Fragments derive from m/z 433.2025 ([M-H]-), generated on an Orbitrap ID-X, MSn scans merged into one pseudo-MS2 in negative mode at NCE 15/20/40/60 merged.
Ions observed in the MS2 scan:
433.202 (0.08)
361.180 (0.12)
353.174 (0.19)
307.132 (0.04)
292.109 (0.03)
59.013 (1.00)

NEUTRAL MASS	434.2105
CANDIDATE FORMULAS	C24H31FO6 (-1.6 ppm), C15H34N2O12 (-3.2 ppm), C22H31ClF4N2 (-3.3 ppm), C20H33ClF2N4S (+3.5 ppm), C15H25F3N10O2 (-3.8 ppm); 75 CHNOPSFCl formulas within 5 ppm
FORMULA	C24H31FO6
FRAGMENTS	361.180 C24H25O3-; 353.174 C22H25O4-; 59.013 C2H3O2-
DIAGNOSTIC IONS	59.013 = acetate or sugar cross-ring ion
RDBE	9
CLASS	Pregnane steroids
SMILES	CC(=O)OCC(=O)C1(O)C(C)CC2C3CCC4=CC(=O)C=CC4(C)C3(F)C(O)CC21C
NAME	Dexamethasone acetate
